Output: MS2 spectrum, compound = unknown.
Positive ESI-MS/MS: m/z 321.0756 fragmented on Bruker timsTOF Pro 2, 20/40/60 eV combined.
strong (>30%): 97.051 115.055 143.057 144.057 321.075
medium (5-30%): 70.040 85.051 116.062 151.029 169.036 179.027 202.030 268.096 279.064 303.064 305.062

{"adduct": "[M+H]+", "formula": "C14H13ClN4O3", "smiles": "O=C(Nc1ncn(CC(=O)O)n1)C1CC1c1ccccc1Cl", "name": "2-{3-[2-(2-chlorophenyl)cyclopropaneamido]-1H-1,2,4-triazol-1-yl}acetic acid"}
